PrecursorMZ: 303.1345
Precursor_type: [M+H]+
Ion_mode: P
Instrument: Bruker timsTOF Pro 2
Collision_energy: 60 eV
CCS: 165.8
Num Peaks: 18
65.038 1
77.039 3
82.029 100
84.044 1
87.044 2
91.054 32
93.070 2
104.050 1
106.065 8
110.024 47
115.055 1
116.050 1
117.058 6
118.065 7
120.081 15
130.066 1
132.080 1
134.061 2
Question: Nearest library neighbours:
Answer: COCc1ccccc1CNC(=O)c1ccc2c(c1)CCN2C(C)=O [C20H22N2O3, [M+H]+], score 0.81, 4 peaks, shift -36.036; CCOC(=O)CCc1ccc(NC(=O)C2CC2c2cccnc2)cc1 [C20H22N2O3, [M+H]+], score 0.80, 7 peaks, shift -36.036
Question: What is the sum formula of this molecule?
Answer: C16H18N2O4
Question: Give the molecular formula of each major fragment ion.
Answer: 120.081 C8H10N+, 110.024 C5H4NO2+, 106.065 C7H8N+, 91.054 C7H7+, 82.029 C4H4NO+
Question: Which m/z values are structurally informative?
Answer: 77.039 = phenyl
Question: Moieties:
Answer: ester, amide, methoxy, benzene ring
Question: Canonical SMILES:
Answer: COC(=O)CCN(C(=O)c1cc(C)no1)c1ccccc1C
